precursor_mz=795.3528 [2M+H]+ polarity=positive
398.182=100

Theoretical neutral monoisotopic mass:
397.1726
What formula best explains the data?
C18H22F3N5O2
Total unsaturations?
9
MS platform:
Bruker timsTOF Pro 2
Energy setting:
20 eV
CCS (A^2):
270.1
